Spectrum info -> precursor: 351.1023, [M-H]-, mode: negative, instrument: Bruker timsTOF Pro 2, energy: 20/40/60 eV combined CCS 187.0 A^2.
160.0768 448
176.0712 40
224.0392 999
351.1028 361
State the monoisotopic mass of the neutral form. 352.1093
Candidate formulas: C16H20N2O5S (+0.8 ppm), C18H17N4O2P (+1.9 ppm), C12H16N8O3S (+8.4 ppm); 101 CHNOPSFCl formulas within 10 ppm
So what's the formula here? C16H20N2O5S
Composition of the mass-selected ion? C16H19N2O5S-
In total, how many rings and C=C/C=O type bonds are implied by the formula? 8
Can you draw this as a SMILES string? C1CC(C(=O)O)N(S(=O)(=O)c2ccc(N3CCCC3=O)cc2)C1C
